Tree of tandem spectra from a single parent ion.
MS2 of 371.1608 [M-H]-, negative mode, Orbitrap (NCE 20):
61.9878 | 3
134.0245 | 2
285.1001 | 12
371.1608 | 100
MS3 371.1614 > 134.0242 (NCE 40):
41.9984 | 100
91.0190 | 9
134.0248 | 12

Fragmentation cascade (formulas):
C20H23N2O5- -(C13H19NO3)-> C7H4NO2-
Formula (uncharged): C20H24N2O5. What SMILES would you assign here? COc1cc(C(=O)Nc2cccc(OCC(=O)N(C)C)c2)cc(OC)c1C.
